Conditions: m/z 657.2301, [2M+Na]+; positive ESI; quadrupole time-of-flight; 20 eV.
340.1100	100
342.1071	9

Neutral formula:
C16H19N3O2S
